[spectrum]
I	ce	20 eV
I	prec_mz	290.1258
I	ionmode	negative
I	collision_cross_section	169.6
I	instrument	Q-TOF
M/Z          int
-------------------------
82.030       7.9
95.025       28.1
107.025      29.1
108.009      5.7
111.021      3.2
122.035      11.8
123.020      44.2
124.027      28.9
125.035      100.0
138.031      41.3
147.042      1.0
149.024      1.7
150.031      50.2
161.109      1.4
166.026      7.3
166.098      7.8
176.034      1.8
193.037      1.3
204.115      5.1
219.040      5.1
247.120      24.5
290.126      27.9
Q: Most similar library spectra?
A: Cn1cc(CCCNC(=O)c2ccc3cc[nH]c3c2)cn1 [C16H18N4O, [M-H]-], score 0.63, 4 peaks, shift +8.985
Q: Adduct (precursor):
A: [M-H]-
Q: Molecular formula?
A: C13H17N5O3
Q: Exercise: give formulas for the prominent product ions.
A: 247.120 C12H15N4O2-; 150.031 C6H4N3O2-; 138.031 C5H4N3O2-; 125.035 C5H5N2O2-; 123.020 C5H3N2O2-; 122.035 C5H4N3O-; 107.025 C5H3N2O-; 95.025 C4H3N2O-
Q: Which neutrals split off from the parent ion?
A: CHNO (isocyanic acid) to 247.120
Q: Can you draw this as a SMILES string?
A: CC(C)CCc1noc(Cn2nc(C(N)=O)ccc2=O)n1
